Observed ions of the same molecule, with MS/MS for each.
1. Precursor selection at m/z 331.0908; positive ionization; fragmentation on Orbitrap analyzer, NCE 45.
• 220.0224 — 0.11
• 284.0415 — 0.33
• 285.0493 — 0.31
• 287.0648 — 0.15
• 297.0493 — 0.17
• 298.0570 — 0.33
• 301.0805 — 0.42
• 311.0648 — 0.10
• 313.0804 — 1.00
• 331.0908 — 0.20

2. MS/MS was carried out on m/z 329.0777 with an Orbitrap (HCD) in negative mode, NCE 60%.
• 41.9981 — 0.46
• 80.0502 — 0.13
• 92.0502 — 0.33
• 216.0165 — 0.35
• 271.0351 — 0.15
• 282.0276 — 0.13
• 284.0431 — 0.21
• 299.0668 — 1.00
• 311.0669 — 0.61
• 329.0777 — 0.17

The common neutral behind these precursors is 330.0835 from 331.0908 as [M+H]+, 330.0850 from 329.0777 as [M-H]-.
Q: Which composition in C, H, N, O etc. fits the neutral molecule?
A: C17H15FN2O2S
Q: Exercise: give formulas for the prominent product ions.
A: from the [M-H]- precursor, 311.0669 C17H12FN2OS-; 299.0668 C16H12FN2OS-; 284.0431 C15H9FN2OS-; 216.0165 C11H5FN2S-; 41.9981 CNO-
Q: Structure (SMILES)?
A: Fc1ccc(-c2cc3nc(C4CCOCC4)[nH]c(=O)c3s2)cc1
